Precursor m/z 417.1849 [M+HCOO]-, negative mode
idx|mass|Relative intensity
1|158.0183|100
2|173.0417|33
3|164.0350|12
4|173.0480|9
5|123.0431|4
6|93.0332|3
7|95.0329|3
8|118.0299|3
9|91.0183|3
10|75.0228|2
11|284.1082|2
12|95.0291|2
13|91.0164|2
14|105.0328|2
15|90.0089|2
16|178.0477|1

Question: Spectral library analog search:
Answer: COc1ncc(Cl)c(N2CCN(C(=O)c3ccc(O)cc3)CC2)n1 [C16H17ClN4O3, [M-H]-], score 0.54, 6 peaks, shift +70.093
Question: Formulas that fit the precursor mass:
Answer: C11H26F2N8O2S (-0.1 ppm), C12H30FN6O2PS (-1.5 ppm), C18H26F2N2O4 (+1.7 ppm), C13H25ClN10O (-9.2 ppm), C16H34ClO5P (+9.3 ppm); 72 CHNOPSFCl formulas within 10 ppm
Question: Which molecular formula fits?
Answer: C18H26F2N2O4
Question: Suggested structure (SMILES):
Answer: COc1cc(C(=O)NCC(C(C)C)N2CCOCC2)ccc1OC(F)F
Question: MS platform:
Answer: Bruker timsTOF Pro 2
Question: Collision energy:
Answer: 60 eV
Question: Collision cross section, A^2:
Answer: 197.6
